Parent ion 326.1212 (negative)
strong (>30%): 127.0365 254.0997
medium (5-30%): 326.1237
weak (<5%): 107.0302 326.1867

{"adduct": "[M-H]-", "neutral_mass": "327.1282", "candidate_formulas": "C16H19F2NO4 (+0.8 ppm), C19H21NO2S (-2.5 ppm), C10H22ClN5O5 (-7.6 ppm), C9H22FN7OS2 (-8.1 ppm); 44 CHNOPSFCl formulas within 10 ppm", "formula": "C16H19F2NO4", "smiles": "Cc1cc(F)c(C(=O)N(CCC(=O)O)CC2CCCO2)cc1F", "name": "3-[1-(2,5-difluoro-4-methylphenyl)-N-[(oxolan-2-yl)methyl]formamido]propanoic acid", "instrument": "Bruker timsTOF Pro 2", "collision_energy": "20 eV", "ccs": "185.8"}
